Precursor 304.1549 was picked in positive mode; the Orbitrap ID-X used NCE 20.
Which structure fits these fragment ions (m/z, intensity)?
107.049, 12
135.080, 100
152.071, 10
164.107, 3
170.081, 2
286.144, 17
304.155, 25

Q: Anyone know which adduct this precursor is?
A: [M+H]+
Q: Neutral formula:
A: C17H21NO4
Q: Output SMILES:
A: C(C)(Cc1ccc(O)cc1)NCC(O)c1cc(O)cc(O)c1
Q: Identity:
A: fenoterol
